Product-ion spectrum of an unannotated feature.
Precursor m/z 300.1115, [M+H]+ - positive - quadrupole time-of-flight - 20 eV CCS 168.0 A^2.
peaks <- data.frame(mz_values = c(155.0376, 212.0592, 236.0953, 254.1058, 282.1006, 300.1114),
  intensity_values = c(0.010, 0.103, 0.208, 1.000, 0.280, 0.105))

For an [M+H]+ ion, the uncharged species has mass 300.1115 - 1.0073 = 299.1042 Da.
Of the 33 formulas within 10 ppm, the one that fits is C13H18ClN3O3 (+1.9 ppm, RDBE 6).
Explained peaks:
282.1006 C13H17ClN3O2+, loss of water (H2O)
254.1058 C12H17ClN3O+, loss of formic acid (or H2O + CO) (CH2O2)
236.0953 C12H15ClN3+, loss of CH4O3
212.0592 C9H11ClN3O+, loss of C4H8O2
Product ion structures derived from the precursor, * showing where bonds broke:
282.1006 *C(=O)C(C)(C)CNC(=O)c1nc(C(C)C)ncc1Cl
254.1058 *C(C)(C)CNC(=O)c1nc(C(C)C)ncc1Cl
212.0592 *CNC(=O)c1nc(C(C)C)ncc1Cl
Final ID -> CC(C)c1ncc(Cl)c(C(=O)NCC(C)(C)C(=O)O)n1 | C13H18ClN3O3
